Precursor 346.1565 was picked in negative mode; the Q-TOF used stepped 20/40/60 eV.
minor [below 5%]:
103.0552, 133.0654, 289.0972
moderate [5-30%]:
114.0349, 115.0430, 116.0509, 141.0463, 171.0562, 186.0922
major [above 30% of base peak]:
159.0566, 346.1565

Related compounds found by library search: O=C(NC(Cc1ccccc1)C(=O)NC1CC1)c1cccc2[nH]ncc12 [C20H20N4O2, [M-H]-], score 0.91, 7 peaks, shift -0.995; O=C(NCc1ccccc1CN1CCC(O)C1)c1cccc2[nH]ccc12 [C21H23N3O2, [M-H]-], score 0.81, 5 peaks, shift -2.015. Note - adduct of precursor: [M-H]-. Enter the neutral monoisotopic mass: 347.1634. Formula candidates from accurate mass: C12H23FN7O2P (+0.8 ppm), C21H21N3O2 (+1.2 ppm), C16H22ClN7 (+3.6 ppm), C15H29ClF3NS (-6.8 ppm); 51 CHNOPSFCl formulas within 10 ppm. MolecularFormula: C21H21N3O2. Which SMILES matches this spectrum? O=C(NC(Cc1ccccc1)C(=O)NC1CC1)c1ccc2cc[nH]c2c1.
